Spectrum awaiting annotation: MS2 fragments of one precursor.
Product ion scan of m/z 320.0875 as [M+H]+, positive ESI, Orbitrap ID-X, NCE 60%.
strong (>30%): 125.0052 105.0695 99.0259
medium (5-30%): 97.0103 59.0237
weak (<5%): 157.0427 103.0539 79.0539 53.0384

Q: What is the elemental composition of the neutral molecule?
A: C15H17N3OS2
Q: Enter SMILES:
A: Cc1cc(C(=O)NNC(=S)NC(C)c2ccccc2)cs1
Q: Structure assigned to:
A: 2-[(5-methyl-3-thienyl)carbonyl]-N-(1-phenylethyl)hydrazinecarbothioamide
